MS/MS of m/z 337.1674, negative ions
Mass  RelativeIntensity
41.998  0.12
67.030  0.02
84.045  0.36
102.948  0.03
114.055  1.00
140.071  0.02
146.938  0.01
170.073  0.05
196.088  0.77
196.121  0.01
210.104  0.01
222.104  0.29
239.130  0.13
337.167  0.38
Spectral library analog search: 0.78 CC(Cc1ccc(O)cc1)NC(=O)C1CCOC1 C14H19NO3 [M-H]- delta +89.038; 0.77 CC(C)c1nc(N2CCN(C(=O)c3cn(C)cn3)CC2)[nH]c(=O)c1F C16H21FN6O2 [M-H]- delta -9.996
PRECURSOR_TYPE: [M-H]-
Candidate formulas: C14H25F3N4S (-1.6 ppm), C16H23FN4O3 (-2.2 ppm), C16H26ClF3N2 (+3.0 ppm), C11H26N6O4S (+3.1 ppm); 19 CHNOPSFCl formulas within 5 ppm
What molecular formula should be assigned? C16H23FN4O3
Looking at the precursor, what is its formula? C16H22FN4O3-
Which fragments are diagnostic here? 41.998 = cyanate
Any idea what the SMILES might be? CC(C)c1nc(N2CCN(C(=O)C3CCOC3)CC2)[nH]c(=O)c1F
Instrument: Orbitrap ID-X
Energy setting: NCE 45
